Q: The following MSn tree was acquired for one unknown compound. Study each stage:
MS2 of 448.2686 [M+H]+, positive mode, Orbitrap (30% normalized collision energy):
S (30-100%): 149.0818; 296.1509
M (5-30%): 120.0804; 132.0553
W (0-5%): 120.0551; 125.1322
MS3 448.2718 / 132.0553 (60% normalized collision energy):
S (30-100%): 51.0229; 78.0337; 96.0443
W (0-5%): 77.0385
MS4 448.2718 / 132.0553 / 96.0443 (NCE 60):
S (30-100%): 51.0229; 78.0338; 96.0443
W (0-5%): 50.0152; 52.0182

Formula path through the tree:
C26H34N5O2+, minus C19H28N2O2 gives C7H6N3+
1. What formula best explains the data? C26H33N5O2
2. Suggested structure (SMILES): C(NC(=O)C(Cc1ccccc1)NC(=O)C1CCC(C(C)C)CC1)c1nnc2ccccn12
